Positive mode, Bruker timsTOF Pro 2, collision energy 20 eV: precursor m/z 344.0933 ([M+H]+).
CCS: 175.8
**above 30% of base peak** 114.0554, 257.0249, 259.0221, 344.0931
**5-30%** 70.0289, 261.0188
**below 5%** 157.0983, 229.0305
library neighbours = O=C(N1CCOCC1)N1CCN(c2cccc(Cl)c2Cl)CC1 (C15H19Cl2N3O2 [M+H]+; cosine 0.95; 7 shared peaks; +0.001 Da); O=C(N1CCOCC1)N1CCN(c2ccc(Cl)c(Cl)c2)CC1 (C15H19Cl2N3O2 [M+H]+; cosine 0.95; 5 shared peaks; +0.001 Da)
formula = C15H19Cl2N3O2
fragments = 257.0249 C11H11Cl2N2O+, 114.0554 C5H8NO2+, 70.0289 C3H4NO+
neutral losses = C4H9NO (morpholine) to 257.0249
rdbe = 7
smiles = O=C(N1CCOCC1)N1CCN(c2cc(Cl)ccc2Cl)CC1
